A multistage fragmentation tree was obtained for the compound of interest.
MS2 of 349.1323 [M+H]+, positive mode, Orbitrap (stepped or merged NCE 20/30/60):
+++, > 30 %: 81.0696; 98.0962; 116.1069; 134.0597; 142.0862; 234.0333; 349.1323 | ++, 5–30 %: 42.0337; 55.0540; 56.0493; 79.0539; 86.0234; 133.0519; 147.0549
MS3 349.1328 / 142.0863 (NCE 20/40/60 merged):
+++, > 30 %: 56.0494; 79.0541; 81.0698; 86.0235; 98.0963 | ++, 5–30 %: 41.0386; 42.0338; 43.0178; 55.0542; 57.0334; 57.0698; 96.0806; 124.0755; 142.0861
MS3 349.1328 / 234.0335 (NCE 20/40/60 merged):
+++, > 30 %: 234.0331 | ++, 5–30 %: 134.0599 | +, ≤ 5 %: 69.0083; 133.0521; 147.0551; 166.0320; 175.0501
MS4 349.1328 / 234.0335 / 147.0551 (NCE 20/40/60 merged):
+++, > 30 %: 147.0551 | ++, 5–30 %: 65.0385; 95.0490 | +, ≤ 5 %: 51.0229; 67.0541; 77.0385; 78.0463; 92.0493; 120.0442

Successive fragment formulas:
C16H21N4O3S+, minus C9H9N3OS gives C7H12NO2+
C16H21N4O3S+, minus C6H13NO gives C10H8N3O2S+
Chemical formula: C16H20N4O3S
In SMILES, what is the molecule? COc1ccc(-c2nnc(NC(=O)N3CC(O)C(C)(C)C3)s2)cc1
Title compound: 4-hydroxy-N-[5-(4-methoxyphenyl)-1,3,4-thiadiazol-2-yl]-3,3-dimethylpyrrolidine-1-carboxamide
